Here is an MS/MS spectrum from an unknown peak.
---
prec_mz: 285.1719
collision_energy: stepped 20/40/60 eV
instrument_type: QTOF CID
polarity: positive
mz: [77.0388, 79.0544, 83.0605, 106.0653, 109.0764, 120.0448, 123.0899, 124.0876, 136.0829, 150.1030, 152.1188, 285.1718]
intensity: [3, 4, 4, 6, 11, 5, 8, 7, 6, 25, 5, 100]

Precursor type [M+H]+; M(neutral) = 285.1719 - 1.0073 = 284.1646 Da.
Tolerance 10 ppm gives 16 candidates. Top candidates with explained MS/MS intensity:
C13H21FN4O2 -0.8 ppm, 83%
C14H25N2O2P -2.6 ppm, 83%
C16H20N4O +3.2 ppm, 83%
C13H24N4OS -8.7 ppm, 83%
Fragment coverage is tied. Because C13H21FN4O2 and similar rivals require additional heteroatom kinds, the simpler C16H20N4O is chosen (+3.2 ppm; RDBE 9).
How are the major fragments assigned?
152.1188 C8H14N3+, loss of C8H7NO
150.1030 C8H12N3+, loss of C8H9NO
124.0876 C6H10N3+, loss of C10H11NO
120.0448 C7H6NO+, loss of C9H15N3
109.0764 C6H9N2+, loss of C10H12N2O
106.0653 C7H8N+, loss of C9H13N3O
83.0605 C4H7N2+, loss of C12H14N2O
Result: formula C16H20N4O, SMILES C1CN(c2ccccc2O)CCN1c1cc(C)nc(C)n1
